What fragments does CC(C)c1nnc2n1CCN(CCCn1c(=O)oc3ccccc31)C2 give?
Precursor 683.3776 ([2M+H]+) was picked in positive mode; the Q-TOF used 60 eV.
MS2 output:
(342.1930 100) = C18H24N5O2+|(219.1126 3) = C12H15N2O2+|(176.0714 10) = C10H10NO2+|(148.0393 3) = C8H6NO2+
